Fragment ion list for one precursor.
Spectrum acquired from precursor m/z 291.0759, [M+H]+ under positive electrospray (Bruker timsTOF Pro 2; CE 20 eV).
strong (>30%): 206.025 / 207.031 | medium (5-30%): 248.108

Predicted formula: C12H13F3N2OS
In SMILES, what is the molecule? CC(Sc1ccc(C(F)(F)F)cn1)C(=O)NC1CC1
